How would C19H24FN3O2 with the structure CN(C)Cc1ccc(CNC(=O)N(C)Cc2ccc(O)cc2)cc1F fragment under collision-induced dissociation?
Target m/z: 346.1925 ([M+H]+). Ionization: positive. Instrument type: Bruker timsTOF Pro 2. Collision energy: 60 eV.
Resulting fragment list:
77.0390:15 <C6H5+>; 79.0545:4 <C6H7+>; 83.0299:3; 91.0546:13 <C7H7+>; 107.0498:100; 109.0453:27 <C7H6F+>; 111.0608:11 <C7H8F+>; 117.0576:2 <C8H7N+>; 118.0655:9 <C8H8N+>; 137.0639:3 <C8H8FN+>; 138.0718:10 <C8H9FN+>
Ion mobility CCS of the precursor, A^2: 172.1
